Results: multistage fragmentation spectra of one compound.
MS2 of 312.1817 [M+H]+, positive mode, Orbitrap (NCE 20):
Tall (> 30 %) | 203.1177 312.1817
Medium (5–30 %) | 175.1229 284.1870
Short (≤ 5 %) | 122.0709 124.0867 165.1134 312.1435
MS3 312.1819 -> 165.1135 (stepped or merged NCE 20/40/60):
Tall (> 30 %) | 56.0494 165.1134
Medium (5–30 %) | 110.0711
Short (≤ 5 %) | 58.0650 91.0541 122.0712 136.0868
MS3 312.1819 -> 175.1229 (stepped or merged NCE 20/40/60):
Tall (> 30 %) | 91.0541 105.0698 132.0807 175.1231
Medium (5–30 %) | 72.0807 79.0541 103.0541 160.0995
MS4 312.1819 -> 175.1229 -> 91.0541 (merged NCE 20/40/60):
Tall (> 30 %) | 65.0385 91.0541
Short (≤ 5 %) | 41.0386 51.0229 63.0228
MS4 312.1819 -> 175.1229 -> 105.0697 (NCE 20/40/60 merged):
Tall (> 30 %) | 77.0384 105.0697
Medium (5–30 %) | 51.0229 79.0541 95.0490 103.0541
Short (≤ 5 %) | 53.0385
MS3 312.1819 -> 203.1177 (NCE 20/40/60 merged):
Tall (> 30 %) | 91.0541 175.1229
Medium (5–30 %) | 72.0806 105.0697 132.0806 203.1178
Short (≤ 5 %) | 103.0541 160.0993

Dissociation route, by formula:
C17H22N5O+ -(C9H9NO)-> C8H13N4+
C17H22N5O+ -(C6H7N3O)-> C11H15N2+ -(C4H8N2)-> C7H7+
C17H22N5O+ -(C6H7N3O)-> C11H15N2+ -(C3H6N2)-> C8H9+
C17H22N5O+ -(C5H7N3)-> C12H15N2O+
Molecular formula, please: C17H21N5O. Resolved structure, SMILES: O=C1CN(Cc2nnc3n2CCC3)CCN1Cc1ccccc1.
